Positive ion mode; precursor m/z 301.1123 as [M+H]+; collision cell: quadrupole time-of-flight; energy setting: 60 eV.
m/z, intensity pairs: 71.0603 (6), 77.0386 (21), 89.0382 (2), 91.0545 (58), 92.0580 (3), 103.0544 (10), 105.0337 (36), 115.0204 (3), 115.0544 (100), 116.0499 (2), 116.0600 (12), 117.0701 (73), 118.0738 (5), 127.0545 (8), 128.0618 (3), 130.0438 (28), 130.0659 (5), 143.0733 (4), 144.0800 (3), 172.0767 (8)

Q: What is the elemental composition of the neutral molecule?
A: C15H16N4OS
Q: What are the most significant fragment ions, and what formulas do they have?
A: 172.0767 C11H10NO+; 144.0800 C10H10N+; 143.0733 C10H9N+; 130.0659 C9H8N+; 130.0438 C4H8N3S+; 77.0386 C6H5+
Q: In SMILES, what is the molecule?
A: CCc1nnc(SC(C)c2ncc(-c3ccccc3)o2)[nH]1
